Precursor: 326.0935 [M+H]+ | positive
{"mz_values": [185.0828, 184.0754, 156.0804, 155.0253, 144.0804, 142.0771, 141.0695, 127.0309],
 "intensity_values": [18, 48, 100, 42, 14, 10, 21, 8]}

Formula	C19H16ClNO2
Smiles	O(CC(=O)Nc1cccc2ccccc12)c1ccc(Cl)c(C)c1
Instrument	Orbitrap ID-X
Collision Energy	30% (normalized)
